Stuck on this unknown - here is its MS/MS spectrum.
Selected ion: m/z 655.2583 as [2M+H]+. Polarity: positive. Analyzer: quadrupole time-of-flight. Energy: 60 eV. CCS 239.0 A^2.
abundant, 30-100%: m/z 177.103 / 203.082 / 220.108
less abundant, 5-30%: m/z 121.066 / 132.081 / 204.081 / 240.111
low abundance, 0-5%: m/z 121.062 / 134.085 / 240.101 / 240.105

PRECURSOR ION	C28H43N6O8S2+
FRAGMENTS	240.105 C12H18NO2S+; 220.108 C11H14N3O2+; 203.082 C11H11N2O2+; 177.103 C10H13N2O+; 132.081 C9H10N+
FORMULA	C14H21N3O4S
RDBE	6
GROUPS	amide; aniline nitrogen; urea; benzene ring
SMILES	CC(Nc1ccc(CS(=O)(=O)C(C)C)cc1)C(=O)NC(N)=O
